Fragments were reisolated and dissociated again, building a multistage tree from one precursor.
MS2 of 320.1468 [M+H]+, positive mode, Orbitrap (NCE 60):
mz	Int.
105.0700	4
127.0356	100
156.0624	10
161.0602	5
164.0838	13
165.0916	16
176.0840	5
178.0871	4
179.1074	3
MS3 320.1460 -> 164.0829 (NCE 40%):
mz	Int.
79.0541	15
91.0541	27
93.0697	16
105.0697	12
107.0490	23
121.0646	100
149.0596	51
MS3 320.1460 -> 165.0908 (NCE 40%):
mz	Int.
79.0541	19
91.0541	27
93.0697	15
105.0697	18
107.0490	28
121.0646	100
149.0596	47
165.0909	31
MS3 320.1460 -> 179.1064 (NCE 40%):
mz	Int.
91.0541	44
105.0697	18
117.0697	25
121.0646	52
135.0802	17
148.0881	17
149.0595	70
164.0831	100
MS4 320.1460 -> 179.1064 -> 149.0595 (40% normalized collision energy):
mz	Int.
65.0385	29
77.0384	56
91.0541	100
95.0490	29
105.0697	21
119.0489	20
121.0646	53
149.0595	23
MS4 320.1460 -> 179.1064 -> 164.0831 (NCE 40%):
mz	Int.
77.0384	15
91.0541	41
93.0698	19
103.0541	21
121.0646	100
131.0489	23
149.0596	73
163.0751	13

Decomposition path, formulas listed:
C18H20F2NO2+ -(C8H8F2N)-> C10H12O2+
C18H20F2NO2+ -(C8H7F2N)-> C10H13O2+
C18H20F2NO2+ -(C7H5F2N)-> C11H15O2+ -(C2H6)-> C9H9O2+
C18H20F2NO2+ -(C7H5F2N)-> C11H15O2+ -(CH3)-> C10H12O2+
1. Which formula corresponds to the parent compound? C18H19F2NO2
2. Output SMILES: c1(F)cc(F)cc(CN2CCc3cc(OC)c(OC)cc3C2)c1
